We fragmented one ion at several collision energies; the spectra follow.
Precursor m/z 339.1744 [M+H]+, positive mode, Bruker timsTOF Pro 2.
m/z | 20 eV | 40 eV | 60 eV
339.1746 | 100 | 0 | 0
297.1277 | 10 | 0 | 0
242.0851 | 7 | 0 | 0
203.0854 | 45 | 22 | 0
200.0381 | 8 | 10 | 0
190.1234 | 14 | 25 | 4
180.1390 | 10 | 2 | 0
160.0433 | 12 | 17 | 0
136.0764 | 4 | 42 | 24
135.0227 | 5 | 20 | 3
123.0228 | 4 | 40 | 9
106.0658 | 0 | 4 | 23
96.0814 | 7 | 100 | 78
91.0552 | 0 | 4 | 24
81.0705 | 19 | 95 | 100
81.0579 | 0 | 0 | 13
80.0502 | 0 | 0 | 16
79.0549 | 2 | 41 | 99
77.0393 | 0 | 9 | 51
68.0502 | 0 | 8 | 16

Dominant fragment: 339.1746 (C17H27N2O3S+) at low energy, 81.0705 (C6H9+) at high energy.
Question: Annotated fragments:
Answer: 200.0381 C8H10NO3S+, 160.0433 C6H10NO2S+, 136.0764 C8H10NO+, 106.0658 C7H8N+, 96.0814 C6H10N+, 91.0552 C7H7+, 81.0705 C6H9+, 81.0579 C5H7N+
Question: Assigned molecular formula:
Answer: C17H26N2O3S
Question: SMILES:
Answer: CC(C)c1ccc(OCCNS(=O)(=O)N2CC3CCC2C3)cc1
